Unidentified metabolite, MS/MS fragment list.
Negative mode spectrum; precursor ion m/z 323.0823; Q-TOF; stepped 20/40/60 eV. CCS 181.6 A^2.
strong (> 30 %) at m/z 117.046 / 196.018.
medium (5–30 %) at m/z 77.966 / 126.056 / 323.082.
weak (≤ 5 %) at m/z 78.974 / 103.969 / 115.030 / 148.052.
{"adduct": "[M-H]-", "neutral_mass": "324.0892", "precursor_ion": "C13H15N4O4S-", "fragments": "196.018 C7H6N3O2S-, 117.046 C7H5N2-, 77.966 NO2S-", "formula": "C13H16N4O4S", "rdbe": "8", "smiles": "NS(=O)(=O)c1nc(C(=O)NCC(O)C2CC2)n2ccccc12", "name": "N-(2-cyclopropyl-2-hydroxyethyl)-1-sulfamoylimidazo[1,5-a]pyridine-3-carboxamide"}
